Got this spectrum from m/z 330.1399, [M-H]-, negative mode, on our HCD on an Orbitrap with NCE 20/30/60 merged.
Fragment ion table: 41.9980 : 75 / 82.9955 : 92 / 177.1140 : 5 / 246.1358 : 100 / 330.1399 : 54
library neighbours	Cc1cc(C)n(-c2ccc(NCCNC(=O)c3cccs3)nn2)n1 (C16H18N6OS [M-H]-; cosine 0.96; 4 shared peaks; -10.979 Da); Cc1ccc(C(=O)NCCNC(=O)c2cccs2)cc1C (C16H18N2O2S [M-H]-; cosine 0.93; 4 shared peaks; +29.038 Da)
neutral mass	331.1467
formula	C16H21N5OS
diagnostic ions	41.9980 = cyanate
rdbe	9
smiles	Cc1nc(NCCNC(=O)c2cccs2)cc(N2CCCC2)n1
